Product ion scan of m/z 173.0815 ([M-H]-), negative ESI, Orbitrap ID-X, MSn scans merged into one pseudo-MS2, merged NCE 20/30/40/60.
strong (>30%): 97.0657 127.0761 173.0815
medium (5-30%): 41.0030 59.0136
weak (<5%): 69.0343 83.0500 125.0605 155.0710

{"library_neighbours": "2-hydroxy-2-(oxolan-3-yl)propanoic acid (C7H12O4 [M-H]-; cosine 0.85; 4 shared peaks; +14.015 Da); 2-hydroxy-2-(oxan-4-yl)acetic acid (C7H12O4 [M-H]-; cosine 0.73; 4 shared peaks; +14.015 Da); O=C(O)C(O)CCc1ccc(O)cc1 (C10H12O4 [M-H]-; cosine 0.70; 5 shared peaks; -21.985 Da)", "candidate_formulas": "C8H14O4 (-2.5 ppm)", "formula": "C8H14O4", "diagnostic_ions": "59.0136 = acetate or sugar cross-ring ion", "rdbe": "2", "groups": "carboxylic acid, alcohol", "smiles": "CC(O)(C(=O)O)C1CCOCC1"}
